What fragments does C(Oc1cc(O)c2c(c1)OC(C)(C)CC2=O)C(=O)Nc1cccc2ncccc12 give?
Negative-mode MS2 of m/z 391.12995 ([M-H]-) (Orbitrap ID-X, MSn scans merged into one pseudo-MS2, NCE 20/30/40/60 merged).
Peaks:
mz,intensity,formula
41.00299,5,C2HO-
57.03427,4,C3H5O-
63.02372,14,C5H3-
65.00299,12,C4HO-
81.03426,6,C5H5O-
83.01353,7,C4H3O2-
107.01347,6,C6H3O2-
121.06542,5,C8H9O-
124.01618,2,C6H4O3-
125.02390,7,C6H5O3-
144.04479,6,
151.00303,10,C7H3O4-
161.06013,3,C10H9O2-
163.07571,7,C10H11O2-
165.05494,2,C9H9O3-
207.06500,100,C11H11O4-
333.12269,3,C20H17N2O3-
391.12775,4,C22H19N2O5-
